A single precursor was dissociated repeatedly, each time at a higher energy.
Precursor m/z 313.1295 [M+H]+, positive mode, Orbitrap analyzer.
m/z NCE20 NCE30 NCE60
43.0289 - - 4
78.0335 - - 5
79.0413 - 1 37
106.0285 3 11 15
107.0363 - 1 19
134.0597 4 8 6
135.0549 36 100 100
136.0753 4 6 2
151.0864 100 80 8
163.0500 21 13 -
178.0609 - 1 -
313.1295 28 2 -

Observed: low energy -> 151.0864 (C8H11N2O+) base peak; high energy -> 135.0549 (C7H7N2O+) base peak.
{"fragments": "163.0500 C8H7N2O2+; 151.0864 C8H11N2O+; 135.0549 C7H7N2O+; 106.0285 C6H4NO+; 79.0413 C5H5N+", "formula": "C16H16N4O3", "smiles": "COc1ccc(C=NNC(=O)CNC(=O)c2ccncc2)cc1"}
